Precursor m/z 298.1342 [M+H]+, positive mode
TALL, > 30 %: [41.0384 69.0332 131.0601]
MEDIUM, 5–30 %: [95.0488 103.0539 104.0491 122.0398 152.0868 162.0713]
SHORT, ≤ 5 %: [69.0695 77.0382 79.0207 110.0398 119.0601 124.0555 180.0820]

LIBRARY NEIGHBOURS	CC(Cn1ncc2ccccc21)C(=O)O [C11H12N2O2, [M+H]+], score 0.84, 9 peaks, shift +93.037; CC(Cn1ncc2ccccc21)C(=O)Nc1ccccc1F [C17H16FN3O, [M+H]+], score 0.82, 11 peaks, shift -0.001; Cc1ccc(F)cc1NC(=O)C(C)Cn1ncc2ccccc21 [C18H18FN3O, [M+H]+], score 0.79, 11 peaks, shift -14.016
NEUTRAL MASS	297.1277
FORMULA	C17H16FN3O
DIAGNOSTIC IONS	77.0382 = phenyl
SMILES	C(=O)(Nc1ccc(F)cc1)C(C)Cn1ncc2ccccc21
INSTRUMENT	Orbitrap ID-X
COLLISION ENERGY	NCE 60
